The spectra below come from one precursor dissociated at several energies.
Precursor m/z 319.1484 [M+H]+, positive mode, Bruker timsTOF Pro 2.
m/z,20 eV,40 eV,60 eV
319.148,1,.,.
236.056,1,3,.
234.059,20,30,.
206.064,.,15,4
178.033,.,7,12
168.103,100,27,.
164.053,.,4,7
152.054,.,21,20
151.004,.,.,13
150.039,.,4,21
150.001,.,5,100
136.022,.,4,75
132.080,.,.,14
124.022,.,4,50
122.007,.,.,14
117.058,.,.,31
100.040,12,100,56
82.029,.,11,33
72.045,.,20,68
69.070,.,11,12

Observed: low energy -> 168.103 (C9H14NO2+) base peak; high energy -> 150.001 (C7H4NOS+) base peak.
Q: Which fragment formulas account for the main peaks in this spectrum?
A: 234.059 C12H12NO2S+; 206.064 C11H12NOS+; 178.033 C9H8NOS+; 168.103 C9H14NO2+; 152.054 C8H10NS+; 150.039 C8H8NS+; 150.001 C7H4NOS+; 136.022 C7H6NS+
Q: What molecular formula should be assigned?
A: C17H22N2O2S
Q: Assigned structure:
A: O=C(CCC(=O)N1CCSc2ccccc21)NCC1CCC1
Q: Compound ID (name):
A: N-(cyclobutylmethyl)-4-(3,4-dihydro-2H-1,4-benzothiazin-4-yl)-4-oxobutanamide
